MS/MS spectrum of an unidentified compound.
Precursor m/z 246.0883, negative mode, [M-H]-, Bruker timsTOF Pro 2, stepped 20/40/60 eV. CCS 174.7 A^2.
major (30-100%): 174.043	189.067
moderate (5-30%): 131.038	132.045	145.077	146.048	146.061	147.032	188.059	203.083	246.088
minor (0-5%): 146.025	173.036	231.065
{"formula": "C12H13N3O3", "groups": "amide; phenol; benzene ring", "smiles": "CNC(=O)Cc1noc(-c2cccc(O)c2C)n1"}
